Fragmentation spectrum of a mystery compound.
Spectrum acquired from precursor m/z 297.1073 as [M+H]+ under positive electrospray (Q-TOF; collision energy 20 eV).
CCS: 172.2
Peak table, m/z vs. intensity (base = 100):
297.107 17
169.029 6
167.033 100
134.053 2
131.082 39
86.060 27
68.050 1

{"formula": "C14H17FN2O2S", "smiles": "O=C(NC1CCSc2ccc(F)cc21)C1CC(O)CN1", "name": "N-(6-fluoro-3,4-dihydro-2H-1-benzothiopyran-4-yl)-4-hydroxypyrrolidine-2-carboxamide"}
